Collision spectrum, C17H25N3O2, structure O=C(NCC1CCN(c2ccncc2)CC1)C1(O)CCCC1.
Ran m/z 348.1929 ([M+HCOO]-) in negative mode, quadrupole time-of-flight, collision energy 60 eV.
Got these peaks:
s (>30%): [81.034 [C5H5O-],83.049 [C5H7O-],93.045 [C5H5N2-]]
w (<5%): [107.064,173.114]
Ion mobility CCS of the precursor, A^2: 190.8
